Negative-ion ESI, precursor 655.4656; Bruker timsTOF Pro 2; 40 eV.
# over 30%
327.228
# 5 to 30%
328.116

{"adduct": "[2M-H]-", "formula": "C17H32N2O4", "fragments": "327.228 C17H31N2O4-", "smiles": "O=C(NC(CC(C)C)C(=O)O)C(C(C)C)N1CC(C)OC(C)C1"}
